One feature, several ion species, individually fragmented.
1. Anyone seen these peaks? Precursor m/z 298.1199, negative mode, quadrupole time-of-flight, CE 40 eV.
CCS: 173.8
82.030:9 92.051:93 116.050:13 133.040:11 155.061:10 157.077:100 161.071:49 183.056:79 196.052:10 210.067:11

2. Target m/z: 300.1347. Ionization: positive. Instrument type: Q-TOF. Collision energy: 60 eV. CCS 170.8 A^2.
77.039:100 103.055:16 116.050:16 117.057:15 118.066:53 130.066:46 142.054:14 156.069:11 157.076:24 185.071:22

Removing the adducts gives 299.1272 from 298.1199 as [M-H]-; 299.1274 from 300.1347 as [M+H]+.
{"formula": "C16H17N3O3", "fragments": "from the [M-H]- precursor, 210.067 C12H8N3O-, 196.052 C11H6N3O-, 183.056 C11H7N2O-, 161.071 C9H9N2O-, 157.077 C10H9N2-", "smiles": "C(=O)(c1cnn(-c2ccccc2)c1C)N(CC(=O)O)C1CC1"}
